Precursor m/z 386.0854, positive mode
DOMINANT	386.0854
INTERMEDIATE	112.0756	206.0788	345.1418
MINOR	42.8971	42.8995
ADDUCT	[M+Na]+
CANDIDATE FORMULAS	C14H17F3N3O3P (+0.6 ppm), C16H15F2N5OS (-1.0 ppm), C10H23ClFN5O2S2 (-1.1 ppm), C11H10F5N9 (-4.8 ppm); 54 CHNOPSFCl formulas within 5 ppm
FORMULA	C16H15F2N5OS
SMILES	Cn1ncc(C(=O)NCCc2nc(-c3ccccn3)cs2)c1C(F)F
INSTRUMENT	Orbitrap ID-X
COLLISION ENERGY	NCE 20%
